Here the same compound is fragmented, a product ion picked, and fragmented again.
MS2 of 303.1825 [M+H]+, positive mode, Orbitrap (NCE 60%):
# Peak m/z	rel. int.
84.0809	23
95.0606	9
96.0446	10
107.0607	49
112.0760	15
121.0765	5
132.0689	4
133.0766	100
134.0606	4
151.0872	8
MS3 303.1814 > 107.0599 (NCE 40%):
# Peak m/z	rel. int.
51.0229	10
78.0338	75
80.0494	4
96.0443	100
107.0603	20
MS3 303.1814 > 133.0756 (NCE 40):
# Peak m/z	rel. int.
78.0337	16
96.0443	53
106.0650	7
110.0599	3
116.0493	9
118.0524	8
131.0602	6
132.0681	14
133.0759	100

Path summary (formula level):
C16H23N4O2+ -(C10H16N2O2)-> C6H7N2+
C16H23N4O2+ -(C8H14N2O2)-> C8H9N2+
Formula	C16H22N4O2
Smiles	CC(=O)N1CCC(C(=O)NC2CN(c3ccccn3)C2)CC1
Name	1-acetyl-N-[1-(pyridin-2-yl)azetidin-3-yl]piperidine-4-carboxamide
